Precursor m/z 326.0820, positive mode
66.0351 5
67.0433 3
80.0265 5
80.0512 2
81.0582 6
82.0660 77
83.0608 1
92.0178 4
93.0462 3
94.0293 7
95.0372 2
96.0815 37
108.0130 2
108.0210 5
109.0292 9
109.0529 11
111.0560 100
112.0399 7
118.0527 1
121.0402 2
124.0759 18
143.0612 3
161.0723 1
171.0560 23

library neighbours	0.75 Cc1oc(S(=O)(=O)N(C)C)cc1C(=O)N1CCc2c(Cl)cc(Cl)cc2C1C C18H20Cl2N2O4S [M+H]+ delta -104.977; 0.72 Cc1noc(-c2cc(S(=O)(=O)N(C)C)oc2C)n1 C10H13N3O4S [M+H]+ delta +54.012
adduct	[M+H]+
neutral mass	325.0732
formula	C13H15N3O5S
fragments	171.0560 C10H7N2O+, 111.0560 C5H7N2O+, 82.0660 C5H8N+
groups	amide; sulfonamide; pyridine; furan
smiles	Cc1oc(S(=O)(=O)N(C)C)cc1C(=O)Nc1ccncc1O
name	5-(dimethylsulfamoyl)-N-(3-hydroxypyridin-4-yl)-2-methylfuran-3-carboxamide
instrument	Bruker timsTOF Pro 2
collision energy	60 eV
